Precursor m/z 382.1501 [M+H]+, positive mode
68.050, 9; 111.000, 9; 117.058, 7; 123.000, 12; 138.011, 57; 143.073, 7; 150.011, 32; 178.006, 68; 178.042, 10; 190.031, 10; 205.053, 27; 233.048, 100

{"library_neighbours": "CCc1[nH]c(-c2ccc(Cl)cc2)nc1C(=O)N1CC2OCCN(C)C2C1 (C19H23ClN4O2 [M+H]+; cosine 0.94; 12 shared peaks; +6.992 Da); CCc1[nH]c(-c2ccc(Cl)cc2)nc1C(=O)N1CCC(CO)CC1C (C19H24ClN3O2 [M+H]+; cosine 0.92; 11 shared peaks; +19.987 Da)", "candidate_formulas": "C21H26Cl2FN (+0.5 ppm), C19H22ClF2N3O (+2.3 ppm), C16H29Cl2N3OS (+5.2 ppm), C15H23N7OS2 (+6.0 ppm), C11H24ClN9O2S (-8.9 ppm); 98 CHNOPSFCl formulas within 10 ppm", "formula": "C19H22ClF2N3O", "precursor_ion": "C19H23ClF2N3O+", "groups": "amide, benzene ring, imidazole, aryl chloride", "smiles": "CCc1[nH]c(-c2ccc(Cl)cc2)nc1C(=O)N(C)C1CCC(F)(F)CC1", "instrument": "Bruker timsTOF Pro 2", "collision_energy": "60 eV", "ccs": "199.3"}
